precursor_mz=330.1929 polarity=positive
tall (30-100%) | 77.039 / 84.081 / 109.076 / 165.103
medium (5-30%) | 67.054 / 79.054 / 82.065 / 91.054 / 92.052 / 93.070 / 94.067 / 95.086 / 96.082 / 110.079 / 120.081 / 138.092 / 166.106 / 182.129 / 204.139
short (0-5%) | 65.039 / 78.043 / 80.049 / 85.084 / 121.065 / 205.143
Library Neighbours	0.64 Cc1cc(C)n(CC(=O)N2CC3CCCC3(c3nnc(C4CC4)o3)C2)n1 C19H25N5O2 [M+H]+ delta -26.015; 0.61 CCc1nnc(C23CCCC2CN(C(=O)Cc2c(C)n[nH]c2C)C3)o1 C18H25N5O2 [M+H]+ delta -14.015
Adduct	[M+H]+
Neutral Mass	329.1852
Candidate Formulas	C9H25ClFN9O (+0.5 ppm), C17H23N5O2 (+1.4 ppm), C15H28N3O3P (-3.7 ppm), C12H24ClN9 (+4.0 ppm), C11H28ClN5O4 (+8.0 ppm); 26 CHNOPSFCl formulas within 10 ppm
Formula	C17H23N5O2
Fragments	204.139 C13H18NO+; 165.103 C9H13N2O+; 138.092 C8H12NO+; 109.076 C6H9N2+; 91.054 C7H7+; 84.081 C5H10N+; 77.039 C6H5+; 67.054 C5H7+
Rdbe	9
Smiles	C#CCCC1(CCC(=O)NC2(c3noc(CC)n3)CCCC2)N=N1
Instrument	Bruker timsTOF Pro 2
Collision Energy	20/40/60 eV combined
Ccs	173.3
